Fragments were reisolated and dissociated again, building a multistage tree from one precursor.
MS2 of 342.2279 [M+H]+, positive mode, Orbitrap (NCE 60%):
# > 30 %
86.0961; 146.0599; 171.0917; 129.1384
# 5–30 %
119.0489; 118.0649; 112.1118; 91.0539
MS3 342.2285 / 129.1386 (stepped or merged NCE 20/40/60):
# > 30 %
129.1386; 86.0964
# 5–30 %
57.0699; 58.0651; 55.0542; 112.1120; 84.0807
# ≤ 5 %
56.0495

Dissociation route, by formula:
C19H28N5O+, minus C12H11N3O gives C7H17N2+
Predicted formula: C19H27N5O. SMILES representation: CC1(C)CN(C(=O)NCc2ccccc2Cn2cccn2)CCCN1.
